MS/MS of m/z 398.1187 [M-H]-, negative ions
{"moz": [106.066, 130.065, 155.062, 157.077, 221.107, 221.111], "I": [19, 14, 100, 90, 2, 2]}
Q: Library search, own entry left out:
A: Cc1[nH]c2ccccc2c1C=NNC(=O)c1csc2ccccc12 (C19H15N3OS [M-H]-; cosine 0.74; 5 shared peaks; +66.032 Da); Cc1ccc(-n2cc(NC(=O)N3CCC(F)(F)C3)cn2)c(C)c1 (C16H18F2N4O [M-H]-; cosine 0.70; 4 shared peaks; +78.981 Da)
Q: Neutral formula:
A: C20H21N3O4S
Q: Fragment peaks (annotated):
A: 157.077 C10H9N2-, 155.062 C10H7N2-, 130.065 C9H8N-
Q: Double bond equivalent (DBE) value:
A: 12
Q: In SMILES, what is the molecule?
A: Cc1ccc(-n2cc(S(=O)(=O)Nc3ccc(C(C)(C)C(=O)O)cc3)cn2)cc1
Q: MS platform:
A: Bruker timsTOF Pro 2
Q: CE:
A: 60 eV
Q: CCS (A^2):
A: 202.4
